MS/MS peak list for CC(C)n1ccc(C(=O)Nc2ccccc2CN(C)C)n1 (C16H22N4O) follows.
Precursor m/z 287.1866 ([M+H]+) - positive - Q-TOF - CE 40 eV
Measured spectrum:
peaks = [(242.1293, 7, "C14H16N3O+"), (200.0825, 70, "C11H10N3O+"), (172.0874, 3, "C10H10N3+"), (137.0715, 48, "C7H9N2O+"), (132.0450, 100, "C8H6NO+"), (123.0924, 3), (106.0657, 9, "C7H8N+"), (95.0246, 56, "C4H3N2O+"), (81.0457, 92)]
